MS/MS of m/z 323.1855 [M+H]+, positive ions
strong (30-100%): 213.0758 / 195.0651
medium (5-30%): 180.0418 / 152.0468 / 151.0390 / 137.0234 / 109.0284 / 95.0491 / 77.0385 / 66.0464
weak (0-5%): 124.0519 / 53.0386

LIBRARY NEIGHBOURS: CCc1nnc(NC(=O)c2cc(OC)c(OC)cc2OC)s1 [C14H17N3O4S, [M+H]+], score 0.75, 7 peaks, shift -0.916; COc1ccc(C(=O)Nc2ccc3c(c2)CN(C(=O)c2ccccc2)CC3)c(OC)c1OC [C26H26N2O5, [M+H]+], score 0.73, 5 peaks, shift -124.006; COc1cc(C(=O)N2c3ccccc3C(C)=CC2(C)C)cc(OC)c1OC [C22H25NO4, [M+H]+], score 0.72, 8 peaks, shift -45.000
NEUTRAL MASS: 322.1780
FORMULA: C18H26O5
SMILES: COc1cc(OC)c(C(=O)OC2CC(C)CC(C)C2)cc1OC
INSTRUMENT: Orbitrap ID-X, MSn scans merged into one pseudo-MS2
COLLISION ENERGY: NCE 15/20/40/60 merged
